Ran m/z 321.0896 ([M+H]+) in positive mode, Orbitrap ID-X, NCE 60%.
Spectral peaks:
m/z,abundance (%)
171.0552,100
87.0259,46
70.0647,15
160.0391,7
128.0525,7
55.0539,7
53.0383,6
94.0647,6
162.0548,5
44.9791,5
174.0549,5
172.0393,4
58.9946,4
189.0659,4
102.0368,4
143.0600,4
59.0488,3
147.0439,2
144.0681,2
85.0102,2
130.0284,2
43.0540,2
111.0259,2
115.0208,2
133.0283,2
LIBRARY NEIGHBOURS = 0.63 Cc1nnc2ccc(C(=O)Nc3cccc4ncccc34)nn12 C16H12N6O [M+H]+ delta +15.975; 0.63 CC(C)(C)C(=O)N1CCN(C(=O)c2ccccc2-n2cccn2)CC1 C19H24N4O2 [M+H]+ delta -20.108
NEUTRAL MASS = 320.0831
FORMULA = C15H16N2O4S
PRECURSOR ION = C15H17N2O4S+
NAME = 2-[(1,3-dioxo-1,3-dihydro-2H-isoindol-2-yl)methyl]-5,5-dimethyl-1,3-thiazolidine-4-carboxylic acid
SMILES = CC1(C)SC(CN2C(=O)c3ccccc3C2=O)NC1C(=O)O
